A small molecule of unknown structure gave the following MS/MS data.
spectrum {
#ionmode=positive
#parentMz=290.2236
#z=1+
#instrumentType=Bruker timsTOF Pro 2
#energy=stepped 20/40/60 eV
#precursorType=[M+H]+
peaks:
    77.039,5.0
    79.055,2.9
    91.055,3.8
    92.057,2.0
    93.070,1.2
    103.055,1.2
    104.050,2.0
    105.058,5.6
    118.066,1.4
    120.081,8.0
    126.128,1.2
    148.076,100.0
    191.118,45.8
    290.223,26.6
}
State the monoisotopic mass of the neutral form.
289.2154
Give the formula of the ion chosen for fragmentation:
C17H28N3O+
Formula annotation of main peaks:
191.118 C11H15N2O+; 148.076 C9H10NO+; 120.081 C8H10N+; 105.058 C7H7N+; 77.039 C6H5+
Give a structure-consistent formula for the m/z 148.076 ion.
C9H10NO+
Single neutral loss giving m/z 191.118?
C6H13N
What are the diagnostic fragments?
77.039 = phenyl
Neutral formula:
C17H27N3O
Degrees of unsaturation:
6
Which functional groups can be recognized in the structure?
amide; tertiary amine; aniline nitrogen; benzene ring; piperidine
What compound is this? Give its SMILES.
CC1CCN(CCNC(=O)c2ccc(N(C)C)cc2)CC1
